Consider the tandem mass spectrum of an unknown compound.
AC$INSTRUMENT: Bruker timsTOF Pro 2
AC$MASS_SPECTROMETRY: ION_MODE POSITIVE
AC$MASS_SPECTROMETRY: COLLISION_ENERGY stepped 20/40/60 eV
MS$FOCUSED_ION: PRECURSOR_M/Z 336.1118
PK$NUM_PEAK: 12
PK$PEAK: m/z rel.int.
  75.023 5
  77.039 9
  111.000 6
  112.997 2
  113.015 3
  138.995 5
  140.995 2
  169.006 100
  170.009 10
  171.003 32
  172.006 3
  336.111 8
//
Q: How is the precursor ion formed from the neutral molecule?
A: [M+H]+
Q: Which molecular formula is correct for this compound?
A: C16H18ClN3O3
Q: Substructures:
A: tertiary amine; benzene ring; piperidine; aryl chloride
Q: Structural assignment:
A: Cc1noc(C2CCCN(Cc3cc(Cl)c4c(c3)OCO4)C2)n1
